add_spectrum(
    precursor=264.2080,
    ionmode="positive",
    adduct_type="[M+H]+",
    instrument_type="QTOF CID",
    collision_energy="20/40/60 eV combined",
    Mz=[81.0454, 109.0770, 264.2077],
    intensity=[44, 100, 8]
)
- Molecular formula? C15H25N3O
- What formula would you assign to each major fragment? 109.0770 C6H9N2+; 81.0454 C4H5N2+
- Compound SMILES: CCn1nccc1CNCC1CCOC2(CCC2)C1
